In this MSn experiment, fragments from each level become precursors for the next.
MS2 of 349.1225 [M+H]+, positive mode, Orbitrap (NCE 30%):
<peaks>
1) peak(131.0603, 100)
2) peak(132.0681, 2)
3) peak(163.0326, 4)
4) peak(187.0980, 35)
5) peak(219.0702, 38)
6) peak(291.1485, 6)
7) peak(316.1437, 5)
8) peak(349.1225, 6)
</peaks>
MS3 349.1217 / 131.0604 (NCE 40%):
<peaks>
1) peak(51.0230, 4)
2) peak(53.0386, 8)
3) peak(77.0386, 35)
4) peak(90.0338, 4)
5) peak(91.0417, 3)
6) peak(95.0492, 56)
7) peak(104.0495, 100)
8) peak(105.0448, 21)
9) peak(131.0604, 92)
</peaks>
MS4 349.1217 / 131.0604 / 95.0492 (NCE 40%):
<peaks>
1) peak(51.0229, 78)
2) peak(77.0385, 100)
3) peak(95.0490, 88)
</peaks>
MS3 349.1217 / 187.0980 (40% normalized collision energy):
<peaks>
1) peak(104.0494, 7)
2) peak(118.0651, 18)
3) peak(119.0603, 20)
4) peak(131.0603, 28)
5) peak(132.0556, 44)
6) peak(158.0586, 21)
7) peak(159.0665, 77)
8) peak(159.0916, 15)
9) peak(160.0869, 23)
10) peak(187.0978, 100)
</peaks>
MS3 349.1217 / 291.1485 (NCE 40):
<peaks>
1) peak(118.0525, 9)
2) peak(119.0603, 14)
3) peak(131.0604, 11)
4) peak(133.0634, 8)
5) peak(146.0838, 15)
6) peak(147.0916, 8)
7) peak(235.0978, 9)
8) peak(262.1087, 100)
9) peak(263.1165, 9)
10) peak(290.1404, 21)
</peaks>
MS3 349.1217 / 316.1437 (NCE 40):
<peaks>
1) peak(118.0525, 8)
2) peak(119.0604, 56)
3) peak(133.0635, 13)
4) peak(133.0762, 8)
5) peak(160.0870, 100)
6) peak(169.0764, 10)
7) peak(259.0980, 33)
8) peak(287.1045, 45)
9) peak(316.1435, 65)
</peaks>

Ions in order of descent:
C18H17N6S+, minus C10H10N4S gives C8H7N2+
C18H17N6S+, minus C8H6N2S gives C10H11N4+
C18H17N6S+, minus HS gives C18H16N6+
Q: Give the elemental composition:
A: C18H16N6S
Q: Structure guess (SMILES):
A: CCn1c2ccccc2n2c(SCc3nc4ccccc4[nH]3)nnc12
